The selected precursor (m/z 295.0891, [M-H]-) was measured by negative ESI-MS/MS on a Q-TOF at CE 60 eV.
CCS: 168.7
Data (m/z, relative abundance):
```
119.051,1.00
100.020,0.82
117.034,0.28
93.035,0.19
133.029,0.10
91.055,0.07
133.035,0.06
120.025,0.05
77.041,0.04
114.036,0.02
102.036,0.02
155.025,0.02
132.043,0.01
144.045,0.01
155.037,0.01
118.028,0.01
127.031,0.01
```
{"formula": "C17H13FN2O2", "smiles": "N#Cc1ccc(CNC(=O)C2COc3ccccc32)c(F)c1"}
